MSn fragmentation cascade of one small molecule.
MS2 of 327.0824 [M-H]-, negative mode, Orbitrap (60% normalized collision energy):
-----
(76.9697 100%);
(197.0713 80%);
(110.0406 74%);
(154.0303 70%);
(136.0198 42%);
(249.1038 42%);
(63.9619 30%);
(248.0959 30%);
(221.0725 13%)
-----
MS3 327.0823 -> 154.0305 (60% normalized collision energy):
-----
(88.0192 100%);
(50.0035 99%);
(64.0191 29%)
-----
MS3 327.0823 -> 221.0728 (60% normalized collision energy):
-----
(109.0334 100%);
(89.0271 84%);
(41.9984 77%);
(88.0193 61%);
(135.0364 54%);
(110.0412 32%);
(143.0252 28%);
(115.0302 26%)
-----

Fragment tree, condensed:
C14H16FN2O4S- -(C3H6O2S)-> C11H10FN2O2-
1. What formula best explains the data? C14H17FN2O4S
2. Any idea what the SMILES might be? Fc1ccc(C(=O)N2CCOCC23CC3)cc1NS(C)(=O)=O
